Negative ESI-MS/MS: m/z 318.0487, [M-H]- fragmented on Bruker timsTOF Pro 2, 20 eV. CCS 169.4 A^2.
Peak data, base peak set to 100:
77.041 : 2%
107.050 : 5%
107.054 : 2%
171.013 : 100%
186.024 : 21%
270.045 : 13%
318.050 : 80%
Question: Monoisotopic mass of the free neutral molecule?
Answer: 319.0548
Question: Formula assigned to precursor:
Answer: C12H16NO5S2-
Question: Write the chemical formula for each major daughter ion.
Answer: 270.045 C11H12NO5S-; 186.024 C7H8NO3S-; 171.013 C7H7O3S-; 107.050 C7H7O-
Question: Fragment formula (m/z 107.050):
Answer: C7H7O-
Question: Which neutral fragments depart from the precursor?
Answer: CH4S (methanethiol) to 270.045
Question: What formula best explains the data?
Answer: C12H17NO5S2
Question: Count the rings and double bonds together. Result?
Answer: 5
Question: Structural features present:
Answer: carboxylic acid; methoxy; sulfonamide; thioether; benzene ring
Question: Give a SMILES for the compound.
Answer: COc1ccccc1S(=O)(=O)NC(CCSC)C(=O)O
